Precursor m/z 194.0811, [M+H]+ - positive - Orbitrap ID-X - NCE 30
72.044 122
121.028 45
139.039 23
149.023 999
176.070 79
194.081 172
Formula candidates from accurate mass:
C10H11NO3 (-0.4 ppm), C8H13F2NS (+0.8 ppm), C5H12ClN5O (+4.1 ppm)
Neutral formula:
C10H11NO3
What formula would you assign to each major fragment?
176.070 C10H10NO2+; 149.023 C8H5O3+; 121.028 C7H5O2+; 72.044 C3H6NO+
Tentative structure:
CN(C)C(=O)c1cccc(C(=O)O)c1
Proposed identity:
3-(dimethylcarbamoyl)benzoic acid
